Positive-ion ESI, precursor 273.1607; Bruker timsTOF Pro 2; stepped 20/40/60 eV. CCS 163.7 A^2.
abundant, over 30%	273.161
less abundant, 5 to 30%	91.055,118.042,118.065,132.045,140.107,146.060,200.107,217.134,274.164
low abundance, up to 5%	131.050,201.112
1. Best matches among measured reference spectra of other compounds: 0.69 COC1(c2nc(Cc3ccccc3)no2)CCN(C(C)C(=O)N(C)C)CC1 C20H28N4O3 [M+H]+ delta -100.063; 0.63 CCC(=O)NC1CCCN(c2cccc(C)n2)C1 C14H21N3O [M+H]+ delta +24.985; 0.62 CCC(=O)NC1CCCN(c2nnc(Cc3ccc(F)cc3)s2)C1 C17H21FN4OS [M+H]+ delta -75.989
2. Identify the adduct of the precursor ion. [M+H-CH3OH]+
3. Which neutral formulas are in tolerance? C14H25FN2O4 (-0.6 ppm), C15H29O4P (-2.3 ppm), C17H24N2O3 (+3.1 ppm), C12H22F2N6O (-8.8 ppm); 16 CHNOPSFCl formulas within 10 ppm
4. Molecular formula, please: C17H24N2O3
5. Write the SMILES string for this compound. CCC(=O)NC1CCN(C(=O)C(OC)c2ccccc2)CC1
